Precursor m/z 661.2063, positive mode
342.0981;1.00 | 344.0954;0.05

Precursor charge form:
[2M+Na]+
Calculate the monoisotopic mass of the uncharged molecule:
319.1088
Molecular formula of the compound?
C16H18ClN3O2
Instrument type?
Bruker timsTOF Pro 2
CE:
stepped 20/40/60 eV
Collision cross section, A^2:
249.8
